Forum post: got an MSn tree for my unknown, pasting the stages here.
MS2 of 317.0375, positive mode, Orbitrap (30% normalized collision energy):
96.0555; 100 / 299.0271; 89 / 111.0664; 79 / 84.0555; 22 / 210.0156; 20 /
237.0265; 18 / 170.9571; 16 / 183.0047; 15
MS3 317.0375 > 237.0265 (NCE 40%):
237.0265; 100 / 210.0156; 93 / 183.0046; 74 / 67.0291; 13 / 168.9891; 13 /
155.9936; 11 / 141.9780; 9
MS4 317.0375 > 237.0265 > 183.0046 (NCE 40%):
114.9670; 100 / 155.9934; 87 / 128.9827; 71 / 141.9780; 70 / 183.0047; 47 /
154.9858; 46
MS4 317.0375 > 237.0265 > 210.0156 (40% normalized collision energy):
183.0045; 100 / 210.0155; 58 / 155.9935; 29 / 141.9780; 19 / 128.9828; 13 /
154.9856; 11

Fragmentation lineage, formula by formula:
C10H13N4O4S2+ -(CH4O4)-> C9H9N4S2+ -(C2H2N2)-> C7H7N2S2+
C10H13N4O4S2+ -(CH4O4)-> C9H9N4S2+ -(CHN)-> C8H8N3S2+
1. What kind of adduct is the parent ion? [M+H]+
2. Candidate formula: C10H12N4O4S2
3. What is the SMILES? Cc1csc(C(=O)O)c1S(=O)(=O)NCc1nncn1C
